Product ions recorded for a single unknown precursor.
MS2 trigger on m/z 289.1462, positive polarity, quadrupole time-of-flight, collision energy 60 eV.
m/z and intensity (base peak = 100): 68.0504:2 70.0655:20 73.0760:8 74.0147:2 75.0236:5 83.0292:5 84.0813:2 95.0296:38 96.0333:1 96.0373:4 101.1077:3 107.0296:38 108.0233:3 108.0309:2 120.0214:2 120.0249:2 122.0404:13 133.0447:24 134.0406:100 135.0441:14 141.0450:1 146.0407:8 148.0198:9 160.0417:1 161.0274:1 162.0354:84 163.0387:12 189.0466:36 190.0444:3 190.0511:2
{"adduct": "[M+H]+", "formula": "C15H17FN4O", "smiles": "CN(C(=O)c1c[nH]nc1-c1ccc(F)cc1)C1CCNC1", "name": "3-(4-fluorophenyl)-N-methyl-N-(pyrrolidin-3-yl)-1H-pyrazole-4-carboxamide"}
